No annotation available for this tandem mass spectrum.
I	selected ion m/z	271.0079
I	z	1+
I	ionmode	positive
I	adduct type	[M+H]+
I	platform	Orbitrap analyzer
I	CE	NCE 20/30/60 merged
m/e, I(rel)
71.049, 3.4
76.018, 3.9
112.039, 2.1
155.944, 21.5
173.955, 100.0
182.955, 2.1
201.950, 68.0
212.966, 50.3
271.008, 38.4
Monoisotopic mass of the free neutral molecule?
270.0004
What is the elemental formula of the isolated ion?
C10H12BrN2O2+
What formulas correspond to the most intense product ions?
212.966 C7H6BrN2O+, 155.944 C5H3BrN+, 76.018 C5H2N+, 71.049 C4H7O+
Assignment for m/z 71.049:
C4H7O+
Anyone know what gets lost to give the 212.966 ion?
C3H6O
Best-fit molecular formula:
C10H11BrN2O2
Number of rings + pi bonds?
6
List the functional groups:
amide, alcohol, pyridine, aryl bromide
Which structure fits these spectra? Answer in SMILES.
O=C(c1ccc(Br)cn1)N1CC(CO)C1
